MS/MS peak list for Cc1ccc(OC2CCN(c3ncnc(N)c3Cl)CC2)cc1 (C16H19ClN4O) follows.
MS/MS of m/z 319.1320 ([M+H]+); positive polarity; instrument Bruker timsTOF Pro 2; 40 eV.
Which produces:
{177.1145/100 170.0369/57 157.0291/32[C5H6ClN4+] 143.0254/31 158.0358/17 211.0753/15[C9H12ClN4+] 319.1327/13[C16H20ClN4O+] 129.0096/11 183.0445/9[C7H8ClN4+] 212.0825/8 169.0285/7[C6H6ClN4+] 135.0675/7 149.0833/5 175.0987/5[C9H11N4+] 153.0099/4 147.0671/4[C7H7N4+]}
Collision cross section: 180.3
